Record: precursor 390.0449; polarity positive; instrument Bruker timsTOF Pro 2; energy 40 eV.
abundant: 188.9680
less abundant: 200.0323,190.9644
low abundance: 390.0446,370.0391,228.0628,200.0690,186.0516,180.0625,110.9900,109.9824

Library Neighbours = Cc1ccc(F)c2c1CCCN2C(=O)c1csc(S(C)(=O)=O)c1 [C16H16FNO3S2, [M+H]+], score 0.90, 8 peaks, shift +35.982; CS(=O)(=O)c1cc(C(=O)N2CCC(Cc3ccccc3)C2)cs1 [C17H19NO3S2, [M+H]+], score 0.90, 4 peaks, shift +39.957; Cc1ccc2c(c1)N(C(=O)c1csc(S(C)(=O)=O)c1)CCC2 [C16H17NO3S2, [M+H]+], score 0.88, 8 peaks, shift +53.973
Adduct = [M+H]+
Neutral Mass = 389.0367
Formula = C16H14F3NO3S2
Fragments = 200.0690 C10H9F3N+, 200.0323 C9H5F3NO+, 188.9680 C6H5O3S2+
Smiles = CS(=O)(=O)c1cc(C(=O)N2CCCc3c2cccc3C(F)(F)F)cs1
Name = 1-(5-methanesulfonylthiophene-3-carbonyl)-5-(trifluoromethyl)-1,2,3,4-tetrahydroquinoline
